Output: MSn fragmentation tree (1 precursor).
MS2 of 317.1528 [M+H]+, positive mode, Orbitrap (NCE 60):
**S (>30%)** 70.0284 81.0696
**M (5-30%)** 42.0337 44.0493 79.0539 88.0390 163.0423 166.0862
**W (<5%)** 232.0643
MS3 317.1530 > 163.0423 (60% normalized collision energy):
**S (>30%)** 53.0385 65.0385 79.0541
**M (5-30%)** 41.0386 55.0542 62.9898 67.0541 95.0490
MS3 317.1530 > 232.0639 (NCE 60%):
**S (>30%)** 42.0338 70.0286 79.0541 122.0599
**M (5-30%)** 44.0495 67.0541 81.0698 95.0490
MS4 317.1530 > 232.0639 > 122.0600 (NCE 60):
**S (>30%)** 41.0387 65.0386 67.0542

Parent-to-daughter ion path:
C14H25N2O4S+ -(C8H14N2O)-> C6H11O3S+
C14H25N2O4S+ -(C5H11N)-> C9H14NO4S+ -(C2H6O3S)-> C7H8NO+
- What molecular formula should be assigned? C14H24N2O4S
- SMILES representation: CC(C)=CCNC(=O)N1CCOC2(CCS(=O)(=O)CC2)C1
